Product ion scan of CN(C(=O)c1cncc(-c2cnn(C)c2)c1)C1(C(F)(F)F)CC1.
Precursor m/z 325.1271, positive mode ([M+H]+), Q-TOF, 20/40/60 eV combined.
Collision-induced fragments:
131.061 / 4
144.057 / 3
158.072 / 14
159.080 / 24
188.083 / 8
295.081 / 4
296.097 / 3
325.129 / 100
Collision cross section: 174.2
